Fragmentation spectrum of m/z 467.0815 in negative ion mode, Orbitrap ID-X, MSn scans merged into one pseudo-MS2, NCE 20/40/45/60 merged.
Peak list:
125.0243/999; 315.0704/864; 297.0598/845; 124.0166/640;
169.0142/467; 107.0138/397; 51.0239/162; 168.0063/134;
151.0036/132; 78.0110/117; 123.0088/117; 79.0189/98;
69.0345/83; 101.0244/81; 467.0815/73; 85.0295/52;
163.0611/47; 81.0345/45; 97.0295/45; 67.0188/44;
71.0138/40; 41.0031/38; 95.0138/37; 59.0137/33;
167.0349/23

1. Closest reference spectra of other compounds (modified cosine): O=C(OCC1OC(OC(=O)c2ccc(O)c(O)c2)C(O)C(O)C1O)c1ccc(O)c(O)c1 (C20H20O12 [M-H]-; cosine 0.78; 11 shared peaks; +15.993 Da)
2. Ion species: [M-H]-
3. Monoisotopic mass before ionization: 468.0904
4. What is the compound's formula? C20H20O13
5. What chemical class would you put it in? Benzenoids > Benzene and substituted derivatives > Benzoic acids and derivatives
6. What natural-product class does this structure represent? Shikimates and Phenylpropanoids > Phenolic acids (C6-C1)
7. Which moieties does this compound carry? ester, phenol, alcohol, benzene ring
8. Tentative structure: Oc1cc(C(=O)OC2COC(COC(=O)c3cc(O)c(O)c(O)c3)C(O)C2O)cc(O)c1O
9. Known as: Ginnalin a
